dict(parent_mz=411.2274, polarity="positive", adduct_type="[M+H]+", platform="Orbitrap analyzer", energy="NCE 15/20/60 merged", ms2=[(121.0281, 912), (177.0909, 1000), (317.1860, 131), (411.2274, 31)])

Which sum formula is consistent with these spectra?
C24H30N2O4
Deduced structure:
N1(C(=O)Oc2ccccc2)CCC(CNC(=O)c2ccc(OCCCC)cc2)CC1
